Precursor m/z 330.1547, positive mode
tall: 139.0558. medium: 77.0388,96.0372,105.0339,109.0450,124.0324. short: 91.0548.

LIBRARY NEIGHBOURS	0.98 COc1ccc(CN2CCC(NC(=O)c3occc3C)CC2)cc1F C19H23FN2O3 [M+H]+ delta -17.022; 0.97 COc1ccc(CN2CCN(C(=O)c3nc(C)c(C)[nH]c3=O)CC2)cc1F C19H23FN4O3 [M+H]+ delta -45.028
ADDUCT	[M+H]+
FORMULA	C16H24FNO3S
PRECURSOR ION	C16H25FNO3S+
RDBE	5
SMILES	COc1ccc(CN(C)C2CCCCC2S(C)(=O)=O)cc1F
INSTRUMENT	Bruker timsTOF Pro 2
COLLISION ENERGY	60 eV
